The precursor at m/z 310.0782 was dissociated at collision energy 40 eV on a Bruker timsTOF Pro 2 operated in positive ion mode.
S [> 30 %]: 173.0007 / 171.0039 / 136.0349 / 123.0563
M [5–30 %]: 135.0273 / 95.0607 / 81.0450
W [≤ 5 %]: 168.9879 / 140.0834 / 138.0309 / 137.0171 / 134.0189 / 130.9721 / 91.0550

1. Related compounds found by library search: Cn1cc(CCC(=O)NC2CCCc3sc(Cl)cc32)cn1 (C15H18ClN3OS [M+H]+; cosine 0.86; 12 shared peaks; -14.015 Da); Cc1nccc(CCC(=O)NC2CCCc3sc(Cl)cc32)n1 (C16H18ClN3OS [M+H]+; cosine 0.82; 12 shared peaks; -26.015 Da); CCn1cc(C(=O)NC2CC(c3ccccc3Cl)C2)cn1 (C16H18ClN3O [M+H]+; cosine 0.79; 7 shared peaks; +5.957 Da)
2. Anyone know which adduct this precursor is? [M+H]+
3. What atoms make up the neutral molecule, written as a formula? C14H16ClN3OS
4. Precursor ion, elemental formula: C14H17ClN3OS+
5. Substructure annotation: amide, thiophene, imidazole, aryl chloride
6. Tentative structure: O=C(CCc1c[nH]cn1)NC1CCCc2sc(Cl)cc21
7. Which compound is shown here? N-(2-chloro-4,5,6,7-tetrahydro-1-benzothiophen-4-yl)-3-(1H-imidazol-4-yl)propanamide
